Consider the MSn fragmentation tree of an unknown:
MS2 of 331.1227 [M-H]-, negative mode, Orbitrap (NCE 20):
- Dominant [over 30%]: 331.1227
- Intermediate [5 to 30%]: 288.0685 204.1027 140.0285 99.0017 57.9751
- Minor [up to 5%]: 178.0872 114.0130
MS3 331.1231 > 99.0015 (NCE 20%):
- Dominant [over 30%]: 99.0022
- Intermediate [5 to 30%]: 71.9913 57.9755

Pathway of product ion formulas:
C16H19N4O2S- -(C13H16N2O2)-> C3H3N2S-
Q: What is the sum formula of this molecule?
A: C16H20N4O2S
Q: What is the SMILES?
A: Cc1nnc(N2CC(NC(=O)c3ccc(OC(C)C)cc3)C2)s1
